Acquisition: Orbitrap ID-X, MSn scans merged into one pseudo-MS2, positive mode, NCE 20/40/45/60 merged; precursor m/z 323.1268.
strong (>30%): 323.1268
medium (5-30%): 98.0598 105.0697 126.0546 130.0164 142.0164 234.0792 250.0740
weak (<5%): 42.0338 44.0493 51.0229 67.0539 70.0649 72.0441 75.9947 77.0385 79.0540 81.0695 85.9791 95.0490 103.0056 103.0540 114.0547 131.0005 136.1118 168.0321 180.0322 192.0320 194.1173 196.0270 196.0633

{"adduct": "[M+H]+", "neutral_mass": "322.1197", "candidate_formulas": "C15H19ClN4O2 (-0.4 ppm), C15H18F4O3 (+1.0 ppm), C9H19F4N4O2P (+4.2 ppm); 30 CHNOPSFCl formulas within 5 ppm", "formula": "C15H19ClN4O2", "fragments": "250.0740 C12H13ClN3O+; 234.0792 C12H13ClN3+; 192.0320 C9H7ClN3+; 142.0164 C5H5ClN3+; 130.0164 C4H5ClN3+; 126.0546 C6H8NO2+; 105.0697 C8H9+; 98.0598 C5H8NO+", "smiles": "CN1CC2(CC3CCC(C2)N3c2ncc(Cl)cn2)OCC1=O"}
